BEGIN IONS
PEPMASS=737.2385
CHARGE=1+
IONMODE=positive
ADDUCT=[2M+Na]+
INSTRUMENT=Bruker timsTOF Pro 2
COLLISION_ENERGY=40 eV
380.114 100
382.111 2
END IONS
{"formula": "C19H20ClN3O2"}
